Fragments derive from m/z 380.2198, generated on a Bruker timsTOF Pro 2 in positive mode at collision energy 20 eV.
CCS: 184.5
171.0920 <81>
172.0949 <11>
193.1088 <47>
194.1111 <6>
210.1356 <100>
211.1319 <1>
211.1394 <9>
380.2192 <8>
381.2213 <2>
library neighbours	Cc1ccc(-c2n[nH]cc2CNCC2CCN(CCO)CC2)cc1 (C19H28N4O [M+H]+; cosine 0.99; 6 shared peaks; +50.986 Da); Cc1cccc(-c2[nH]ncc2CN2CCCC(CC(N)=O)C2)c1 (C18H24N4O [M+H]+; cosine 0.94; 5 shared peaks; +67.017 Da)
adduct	[M+H]+
formula	C20H25N7O
groups	urea, benzene ring, piperidine, pyrazole
smiles	CC(NC(=O)N1CCC(c2nncn2C)CC1)c1ccc(-n2cccn2)cc1
